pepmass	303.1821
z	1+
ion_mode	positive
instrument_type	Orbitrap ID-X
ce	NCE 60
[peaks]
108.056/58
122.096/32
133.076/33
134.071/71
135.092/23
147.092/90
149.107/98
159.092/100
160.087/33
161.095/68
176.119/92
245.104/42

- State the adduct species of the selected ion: [M+H]+
- Identify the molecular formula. C16H22N4O2
- What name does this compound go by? Aurantiamine
- Predicted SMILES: C=CC(C)(C)c1[nH]cnc1C=C1NC(=O)C(C(C)C)NC1=O
